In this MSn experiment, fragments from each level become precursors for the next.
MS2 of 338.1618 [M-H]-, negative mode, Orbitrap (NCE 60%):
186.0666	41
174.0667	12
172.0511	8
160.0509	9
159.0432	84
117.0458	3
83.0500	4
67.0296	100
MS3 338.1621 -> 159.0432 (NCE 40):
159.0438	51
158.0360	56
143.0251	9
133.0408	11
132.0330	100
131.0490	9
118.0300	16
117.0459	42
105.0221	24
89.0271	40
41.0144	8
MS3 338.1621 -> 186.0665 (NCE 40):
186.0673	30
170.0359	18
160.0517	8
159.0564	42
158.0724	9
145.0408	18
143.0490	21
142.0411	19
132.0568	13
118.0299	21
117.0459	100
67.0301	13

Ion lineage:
C18H20N5O2- -(C10H15N2O)-> C8H5N3O-
C18H20N5O2- -(C8H12N2O)-> C10H8N3O-
1. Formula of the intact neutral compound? C18H21N5O2
2. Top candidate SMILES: COc1cccc2c(NC3CC(Cn4ccnc4)CC3O)ncnc12
